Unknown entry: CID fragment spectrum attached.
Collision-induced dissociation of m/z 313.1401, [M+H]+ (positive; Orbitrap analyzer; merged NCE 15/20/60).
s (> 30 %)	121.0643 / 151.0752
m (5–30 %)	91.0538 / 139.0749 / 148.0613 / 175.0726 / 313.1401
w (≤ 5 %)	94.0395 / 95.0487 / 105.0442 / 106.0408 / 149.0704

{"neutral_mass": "312.1335", "precursor_ion": "C15H17N6O2+", "fragments": "175.0726 C7H7N6+; 151.0752 C9H11O2+; 148.0613 C6H6N5+; 139.0749 C8H11O2+; 121.0643 C8H9O+; 95.0487 C6H7O+; 91.0538 C7H7+", "diagnostic_ions": "121.0643 = methoxybenzyl; 91.0538 = benzyl/tropylium", "formula": "C15H16N6O2", "rdbe": "11", "groups": "methoxy; aniline nitrogen; benzene ring; pyrimidine", "smiles": "C(Nc1cc(-n2cncn2)ncn1)c1ccc(OC)cc1OC"}
